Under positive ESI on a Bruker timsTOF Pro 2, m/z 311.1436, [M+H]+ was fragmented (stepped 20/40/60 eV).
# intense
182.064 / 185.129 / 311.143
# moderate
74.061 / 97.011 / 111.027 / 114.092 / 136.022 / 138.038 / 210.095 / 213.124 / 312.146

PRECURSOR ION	C15H23N2O3S+
FRAGMENTS	213.124 C10H17N2O3+; 185.129 C9H17N2O2+; 182.064 C9H12NOS+; 138.038 C7H8NS+; 114.092 C6H12NO+; 111.027 C6H7S+; 97.011 C5H5S+; 74.061 C3H8NO+
FORMULA	C15H22N2O3S
GROUPS	amide; tertiary amine; morpholine; thiophene
SMILES	C1(CNC(=O)CN2CCOC(c3cccs3)C2)CCCO1
